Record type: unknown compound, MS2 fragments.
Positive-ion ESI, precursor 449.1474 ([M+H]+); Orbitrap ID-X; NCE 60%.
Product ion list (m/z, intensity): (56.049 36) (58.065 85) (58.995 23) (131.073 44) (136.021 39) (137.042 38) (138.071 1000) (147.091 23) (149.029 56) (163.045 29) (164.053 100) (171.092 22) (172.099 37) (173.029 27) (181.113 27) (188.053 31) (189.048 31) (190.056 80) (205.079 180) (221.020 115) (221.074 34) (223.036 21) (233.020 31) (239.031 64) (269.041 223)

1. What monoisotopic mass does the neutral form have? 448.1403
2. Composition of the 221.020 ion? C10H9N2S2+
3. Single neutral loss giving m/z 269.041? C10H13FN2
4. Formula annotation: C21H25FN4O2S2
5. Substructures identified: aniline nitrogen; sulfonamide; benzene ring; piperazine; thiophene; pyrazole; aryl fluoride
6. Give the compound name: 1-{[4-(3,4-DIMETHYL-1H-PYRAZOL-5-YL)-2,5-DIMETHYLTHIOPHEN-3-YL]SULFONYL}-4-(2-FLUOROPHENYL)PIPERAZINE
7. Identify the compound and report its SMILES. Cc1[nH]nc(-c2c(C)sc(C)c2S(=O)(=O)N2CCN(c3ccccc3F)CC2)c1C
